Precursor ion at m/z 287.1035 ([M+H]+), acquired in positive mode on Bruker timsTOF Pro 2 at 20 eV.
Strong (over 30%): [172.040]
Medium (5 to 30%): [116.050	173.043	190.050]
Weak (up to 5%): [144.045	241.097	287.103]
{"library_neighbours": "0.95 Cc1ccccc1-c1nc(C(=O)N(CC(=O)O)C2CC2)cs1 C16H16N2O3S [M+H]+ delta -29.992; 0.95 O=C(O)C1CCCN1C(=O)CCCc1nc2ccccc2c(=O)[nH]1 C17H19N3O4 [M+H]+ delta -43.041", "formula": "C15H14N2O4", "fragments": "241.097 C14H13N2O2+, 172.040 C10H6NO2+, 144.045 C9H6NO+, 116.050 C8H6N+", "smiles": "O=C(O)CN(C(=O)c1coc(-c2ccccc2)n1)C1CC1"}
